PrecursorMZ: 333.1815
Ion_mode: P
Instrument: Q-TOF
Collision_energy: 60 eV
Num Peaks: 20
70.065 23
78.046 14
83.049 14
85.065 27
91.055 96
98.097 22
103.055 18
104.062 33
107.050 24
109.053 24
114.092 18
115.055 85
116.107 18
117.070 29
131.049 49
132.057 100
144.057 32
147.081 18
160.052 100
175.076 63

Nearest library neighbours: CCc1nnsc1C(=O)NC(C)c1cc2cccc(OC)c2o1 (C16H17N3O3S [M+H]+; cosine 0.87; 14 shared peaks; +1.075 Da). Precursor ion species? [M+H]+. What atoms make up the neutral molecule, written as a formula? C18H24N2O4. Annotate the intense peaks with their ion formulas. 160.052 C10H8O2+; 132.057 C9H8O+; 91.055 C7H7+. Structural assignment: COc1cccc2cc(C(C)NC(=O)N(C)CC3CCCO3)oc12.
